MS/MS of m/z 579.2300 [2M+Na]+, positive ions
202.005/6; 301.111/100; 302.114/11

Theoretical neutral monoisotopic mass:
278.1201
Give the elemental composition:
C13H18N4OS
For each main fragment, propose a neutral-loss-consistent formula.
301.111 C13H18N4NaOS+; 202.005 C7H5N3NaOS+
Structural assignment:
O=C(NCc1cn2ccsc2n1)N1CCCCCC1
Instrument:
Bruker timsTOF Pro 2
Which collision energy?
40 eV
CCS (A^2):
230.0
